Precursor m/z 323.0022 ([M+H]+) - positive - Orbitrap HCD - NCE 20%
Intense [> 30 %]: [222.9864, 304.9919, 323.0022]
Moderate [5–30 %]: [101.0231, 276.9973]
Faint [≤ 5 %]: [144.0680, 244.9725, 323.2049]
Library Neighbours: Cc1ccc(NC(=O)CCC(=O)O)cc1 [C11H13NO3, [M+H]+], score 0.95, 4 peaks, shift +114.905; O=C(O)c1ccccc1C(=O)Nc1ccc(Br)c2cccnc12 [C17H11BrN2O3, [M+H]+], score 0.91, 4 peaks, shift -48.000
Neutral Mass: 321.9953
Formula: C13H11BrN2O3
Precursor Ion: C13H12BrN2O3+
Fragments: 304.9919 C13H10BrN2O2+, 276.9973 C12H10BrN2O+, 222.9864 C9H8BrN2+, 144.0680 C9H8N2+, 101.0231 C4H5O3+
Rdbe: 9
Smiles: O=C(O)CCC(=O)Nc1ccc(Br)c2cccnc12
